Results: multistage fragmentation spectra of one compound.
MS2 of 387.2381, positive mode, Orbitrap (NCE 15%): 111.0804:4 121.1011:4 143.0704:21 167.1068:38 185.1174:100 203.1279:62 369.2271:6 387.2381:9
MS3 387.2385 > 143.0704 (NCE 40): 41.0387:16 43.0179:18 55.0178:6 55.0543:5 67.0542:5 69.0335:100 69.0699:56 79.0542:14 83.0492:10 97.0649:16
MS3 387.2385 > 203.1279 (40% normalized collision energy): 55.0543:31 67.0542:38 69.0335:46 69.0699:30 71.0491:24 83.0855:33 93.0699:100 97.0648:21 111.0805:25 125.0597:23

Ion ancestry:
C20H35O7+ -(C13H24O4)-> C7H11O3+
C20H35O7+ -(C10H16O3)-> C10H19O4+
adduct: [M+H]+
formula: C20H34O7
smiles: CC(O)CC1CCC(C(C)C(=O)OC(C)CC2CCC(C(C)C(=O)O)O2)O1
